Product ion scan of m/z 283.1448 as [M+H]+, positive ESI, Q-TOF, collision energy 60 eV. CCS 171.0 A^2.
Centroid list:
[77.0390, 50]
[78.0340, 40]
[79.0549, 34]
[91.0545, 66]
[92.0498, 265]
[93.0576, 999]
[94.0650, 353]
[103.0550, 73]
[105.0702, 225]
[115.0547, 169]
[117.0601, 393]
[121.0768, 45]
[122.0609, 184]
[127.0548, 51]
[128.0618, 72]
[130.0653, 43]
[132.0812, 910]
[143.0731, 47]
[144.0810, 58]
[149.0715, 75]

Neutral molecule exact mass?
282.1368
Formula, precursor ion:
C17H19N2O2+
What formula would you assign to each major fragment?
132.0812 C9H10N+, 94.0650 C6H8N+, 93.0576 C6H7N+
What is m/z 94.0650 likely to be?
C6H8N+
Loss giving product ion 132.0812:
C8H9NO2
Determine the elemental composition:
C17H18N2O2
Rings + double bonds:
10
Please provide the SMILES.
c12ccccc1CCN(C(=O)c1cncc(C)c1)C2CO
